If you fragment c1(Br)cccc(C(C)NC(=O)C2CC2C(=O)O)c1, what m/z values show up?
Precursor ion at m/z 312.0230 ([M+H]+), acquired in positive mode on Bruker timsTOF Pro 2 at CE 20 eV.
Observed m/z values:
(104.0624,47) C8H8+
(112.0397,585) C5H6NO2+
(113.0237,170) C5H5O3+
(130.0501,198) C5H8NO3+
(182.9806,1000) C8H8Br+
(294.0132,42) C13H13BrNO2+
(312.0230,48) C13H15BrNO3+
